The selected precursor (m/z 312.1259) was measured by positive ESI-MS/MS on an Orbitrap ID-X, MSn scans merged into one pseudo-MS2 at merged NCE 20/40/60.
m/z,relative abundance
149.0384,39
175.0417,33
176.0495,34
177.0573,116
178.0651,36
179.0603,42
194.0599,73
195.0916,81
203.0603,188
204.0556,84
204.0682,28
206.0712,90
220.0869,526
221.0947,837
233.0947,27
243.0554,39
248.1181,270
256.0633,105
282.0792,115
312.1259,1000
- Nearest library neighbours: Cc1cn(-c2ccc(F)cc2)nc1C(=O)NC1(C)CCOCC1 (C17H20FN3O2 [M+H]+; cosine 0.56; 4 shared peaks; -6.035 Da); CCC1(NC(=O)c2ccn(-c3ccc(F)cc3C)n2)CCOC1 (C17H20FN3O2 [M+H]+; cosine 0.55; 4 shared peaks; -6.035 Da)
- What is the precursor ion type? [M+H]+
- Formula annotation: C18H18ClN3
- Which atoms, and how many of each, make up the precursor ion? C18H19ClN3+
- Annotation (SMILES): CCC1CCc2nc(N)c(C#N)c(-c3ccccc3Cl)c2C1
- Molecule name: 2-amino-4-(2-chlorophenyl)-6-ethyl-5,6,7,8-tetrahydro-3-quinolinecarbonitrile
